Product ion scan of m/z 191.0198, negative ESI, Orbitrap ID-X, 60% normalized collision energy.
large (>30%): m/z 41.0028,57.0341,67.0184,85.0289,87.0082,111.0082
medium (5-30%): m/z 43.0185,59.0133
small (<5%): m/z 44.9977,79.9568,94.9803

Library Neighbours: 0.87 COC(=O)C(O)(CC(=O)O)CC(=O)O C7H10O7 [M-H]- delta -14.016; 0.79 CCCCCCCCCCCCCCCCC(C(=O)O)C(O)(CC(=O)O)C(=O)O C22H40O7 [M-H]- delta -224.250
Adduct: [M-H]-
Formula: C6H8O7
Precursor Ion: C6H7O7-
Fragments: 111.0082 C5H3O3-, 87.0082 C3H3O3-, 85.0289 C4H5O2-, 57.0341 C3H5O-, 41.0028 C2HO-
Class: Carboxylic acids and derivatives / Tricarboxylic acids and derivatives
Np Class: Fatty acids > Fatty Acids and Conjugates > Hydroxy fatty acids
Smiles: O=C(O)CC(O)(CC(=O)O)C(=O)O
Name: citric acid
Reported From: Caenorhabditis elegans, Aronia melanocarpa, among others
